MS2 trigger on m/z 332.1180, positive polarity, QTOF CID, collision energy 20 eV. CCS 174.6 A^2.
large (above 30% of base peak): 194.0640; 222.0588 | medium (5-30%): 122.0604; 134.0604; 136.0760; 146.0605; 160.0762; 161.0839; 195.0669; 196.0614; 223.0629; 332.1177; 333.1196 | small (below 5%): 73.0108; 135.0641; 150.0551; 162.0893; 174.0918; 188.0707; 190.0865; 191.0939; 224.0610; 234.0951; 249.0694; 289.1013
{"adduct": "[M+H]+", "formula": "C15H17N5O2S", "smiles": "C=CCn1nnnc1SC1CCN(c2ccccc2OC)C1=O"}
